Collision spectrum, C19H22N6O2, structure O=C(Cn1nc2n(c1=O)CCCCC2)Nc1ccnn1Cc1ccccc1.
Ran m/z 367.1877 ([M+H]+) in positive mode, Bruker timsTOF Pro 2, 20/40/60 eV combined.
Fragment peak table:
367.1883:1.00, 166.0983:0.95, 91.0546:0.71, 96.0810:0.09, 194.0935:0.09, 174.1034:0.07, 186.1034:0.07, 154.0984:0.04
